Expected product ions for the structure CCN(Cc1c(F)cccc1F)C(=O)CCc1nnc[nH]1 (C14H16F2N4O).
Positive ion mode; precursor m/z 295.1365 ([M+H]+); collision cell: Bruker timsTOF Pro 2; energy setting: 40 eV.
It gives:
|m/z|Intensity|Annotation|
|-----|-----|-----|
|172.094|5|C9H12F2N+|
|127.036|100|C7H5F2+|
|124.051|41|C5H6N3O+|
|96.056|69|C4H6N3+|
CCS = 165.3
